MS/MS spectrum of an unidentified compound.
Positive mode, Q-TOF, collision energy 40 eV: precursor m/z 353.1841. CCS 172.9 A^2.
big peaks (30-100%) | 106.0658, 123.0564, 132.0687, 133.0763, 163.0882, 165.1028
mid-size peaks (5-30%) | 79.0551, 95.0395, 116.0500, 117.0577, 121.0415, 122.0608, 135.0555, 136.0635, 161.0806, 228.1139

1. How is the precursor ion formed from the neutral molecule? [M+H]+
2. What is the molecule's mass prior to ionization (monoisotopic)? 352.1760
3. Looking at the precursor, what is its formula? C17H21N8O+
4. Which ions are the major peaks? 165.1028 C9H13N2O+, 133.0763 C8H9N2+, 132.0687 C8H8N2+, 123.0564 C6H7N2O+, 106.0658 C7H8N+
5. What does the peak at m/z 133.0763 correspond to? C8H9N2+
6. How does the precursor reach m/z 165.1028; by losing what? C8H8N6
7. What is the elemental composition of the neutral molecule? C17H20N8O
8. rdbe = 12
9. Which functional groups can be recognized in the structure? aniline nitrogen; pyridine; pyrrolidine
10. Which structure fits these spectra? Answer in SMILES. O(c1cccnc1N1CCCC1)C1CCN(c2ccc3nnnn3n2)C1
